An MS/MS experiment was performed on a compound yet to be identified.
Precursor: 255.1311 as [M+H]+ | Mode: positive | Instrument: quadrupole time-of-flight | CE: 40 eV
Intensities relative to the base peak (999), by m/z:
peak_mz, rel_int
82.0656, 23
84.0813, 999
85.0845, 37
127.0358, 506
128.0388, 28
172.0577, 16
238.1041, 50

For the [M+H]+ case the neutral comes to 255.1311 - 1.0073 = 254.1238 Da.
Accurate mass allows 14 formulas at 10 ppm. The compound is C13H16F2N2O (+3.0 ppm, 6 rings plus double bonds).
Annotated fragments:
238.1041 C13H14F2NO+, loss of ammonia (H3N)
127.0358 C7H5F2+, loss of C6H12N2O
84.0813 C5H10N+, loss of C8H7F2NO; tetrahydropyridinium (piperidine type)
Explained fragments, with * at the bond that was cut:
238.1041 *CCCC(C*)NC(=O)Cc1cc(F)ccc1F
127.0358 *Cc1cc(F)ccc1F
84.0813 *C1CCCNC1
So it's C(C(=O)NC1CCCNC1)c1cc(F)ccc1F, which fits C13H16F2N2O.
